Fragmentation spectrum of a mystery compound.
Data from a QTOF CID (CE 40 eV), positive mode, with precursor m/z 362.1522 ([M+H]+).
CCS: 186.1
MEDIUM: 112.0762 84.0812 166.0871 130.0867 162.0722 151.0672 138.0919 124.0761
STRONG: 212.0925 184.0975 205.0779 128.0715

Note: [M+H]+ assumed; M = 362.1522 - 1.0073 = 361.1449 Da.
Mass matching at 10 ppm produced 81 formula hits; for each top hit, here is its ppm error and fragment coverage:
C12H24N7O2PS -0.2 ppm, 100%
C11H20FN9O2S +1.3 ppm, 100%
C16H25FNO5P -1.4 ppm, 100%
C19H24NO4P +1.7 ppm, 96%
C18H20FN3O4 +3.2 ppm, 100%
Rather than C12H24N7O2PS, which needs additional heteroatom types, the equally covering C18H20FN3O4 is selected (+3.2 ppm, RDBE 10).
Product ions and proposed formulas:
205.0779 C11H10FN2O+, loss of C7H11NO3
151.0672 C8H8FN2+, loss of C10H13NO4
130.0867 C6H12NO2+, loss of C12H9FN2O2
128.0715 C6H10NO2+, loss of C12H11FN2O2
124.0761 C7H10NO+, loss of C11H11FN2O3
112.0762 C6H10NO+, loss of C12H11FN2O3
84.0812 C5H10N+, loss of C13H11FN2O4; tetrahydropyridinium (piperidine type)
Fragment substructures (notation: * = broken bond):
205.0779 *CCc1nc(-c2ccc(C)c(F)c2)no1
130.0867 *N1CCCC(C(=O)O)C1
128.0715 *N1CCCC(C(=O)O)C1
124.0761 *CC(=O)N1CCCC(*)C1
Candidate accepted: Cc1ccc(-c2noc(CCC(=O)N3CCCC(C(=O)O)C3)n2)cc1F, C18H20FN3O4.
